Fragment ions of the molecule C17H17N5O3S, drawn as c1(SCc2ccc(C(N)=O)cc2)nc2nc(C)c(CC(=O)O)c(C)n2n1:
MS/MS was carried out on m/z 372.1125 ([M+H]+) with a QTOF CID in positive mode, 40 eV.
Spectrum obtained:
106.065 0.61 [C7H8N+]
121.010 0.18 [C7H5S+]
123.026 0.38 [C7H7S+]
134.060 0.44 [C8H8NO+]
149.006 1.00 [C8H5OS+]
192.077 0.07
207.088 0.08 [C9H11N4O2+]
238.053 0.29
294.111 0.18
322.106 0.10
327.091 0.29 [C16H15N4O2S+]
355.086 0.15 [C17H15N4O3S+]
